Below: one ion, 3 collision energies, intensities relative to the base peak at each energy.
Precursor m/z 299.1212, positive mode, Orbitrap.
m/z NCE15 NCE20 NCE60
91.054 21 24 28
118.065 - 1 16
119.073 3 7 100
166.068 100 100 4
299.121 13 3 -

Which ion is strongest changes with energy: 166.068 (C9H12NS+) at the low end, 119.073 (C8H9N+) at the high end.
{"adduct": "[M+H-H2O]+", "formula": "C17H20N2O2S", "smiles": "CSc1ccc(C(O)CNC(=O)NCc2ccccc2)cc1"}
